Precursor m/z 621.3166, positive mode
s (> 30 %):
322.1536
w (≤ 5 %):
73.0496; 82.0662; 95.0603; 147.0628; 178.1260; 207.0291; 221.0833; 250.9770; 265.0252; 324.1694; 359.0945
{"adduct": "[2M+Na]+", "neutral_mass": "299.1634", "formula": "C17H21N3O2", "groups": "amide; methoxy; tertiary amine; nitrile; benzene ring; pyrrolidine", "smiles": "c1c(C#N)cccc1C1(NC(=O)C2CC(OC)CN2C)CC1", "instrument": "Bruker timsTOF Pro 2", "collision_energy": "60 eV", "ccs": "235.3"}
